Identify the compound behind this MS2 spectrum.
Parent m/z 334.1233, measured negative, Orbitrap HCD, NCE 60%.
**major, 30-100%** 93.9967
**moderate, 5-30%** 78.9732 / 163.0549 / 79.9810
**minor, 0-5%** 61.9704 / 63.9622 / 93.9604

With [M-H]- as the ion type, we get M = 334.1233 + 1.0073 = 335.1306.
5 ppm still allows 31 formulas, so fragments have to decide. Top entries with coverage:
C16H21N3O3S +0.6 ppm, 100%
C13H22FN3O4S -2.8 ppm, 100%
C10H22N7O2PS +3.7 ppm, 99%
Tie-break: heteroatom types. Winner C16H21N3O3S (+0.6 ppm, RDBE 8); runner-up C13H22FN3O4S needs more element kinds.
Fragment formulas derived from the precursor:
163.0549 C5H11N2O2S-, loss of C11H9NO
93.9967 CH4NO2S-, loss of C15H16N2O
79.9810 H2NO2S-, loss of C16H18N2O
78.9732 HNO2S-, loss of C16H19N2O
Fragment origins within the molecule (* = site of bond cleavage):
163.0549 *N1CCCC1CS(N)(=O)=O
93.9967 *CS(N)(=O)=O
79.9810 *S(N)(=O)=O
78.9732 *S(N)(=O)=O
In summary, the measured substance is NS(=O)(=O)CC1CCCN1C(=O)NC1C2Cc3ccccc3C21, of composition C16H21N3O3S.
